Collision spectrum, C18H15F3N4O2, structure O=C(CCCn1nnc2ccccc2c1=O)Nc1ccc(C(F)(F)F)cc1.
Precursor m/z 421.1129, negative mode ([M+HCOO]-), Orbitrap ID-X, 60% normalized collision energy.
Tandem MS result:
41.998 6 CNO-
90.034 36 C6H4N-
118.029 50 C7H4NO-
146.035 100
160.037 4
